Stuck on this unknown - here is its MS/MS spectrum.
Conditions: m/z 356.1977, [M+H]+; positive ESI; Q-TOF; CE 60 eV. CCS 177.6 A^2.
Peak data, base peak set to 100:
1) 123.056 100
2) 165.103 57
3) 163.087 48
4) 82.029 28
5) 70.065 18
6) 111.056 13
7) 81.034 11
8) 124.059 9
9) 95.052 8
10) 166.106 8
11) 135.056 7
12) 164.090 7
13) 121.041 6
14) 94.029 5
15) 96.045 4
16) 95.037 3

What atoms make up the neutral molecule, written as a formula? C20H25N3O3. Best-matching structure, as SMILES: O=C(CCc1ccoc1)N1CCC(Oc2cccnc2N2CCCC2)C1.
